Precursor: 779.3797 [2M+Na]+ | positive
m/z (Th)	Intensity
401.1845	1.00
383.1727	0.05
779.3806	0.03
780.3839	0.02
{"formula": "C23H26N2O3", "fragments": "401.1845 C23H26N2NaO3+, 383.1727 C23H24N2NaO2+", "instrument": "Bruker timsTOF Pro 2", "collision_energy": "20/40/60 eV combined", "ccs": "273.2"}
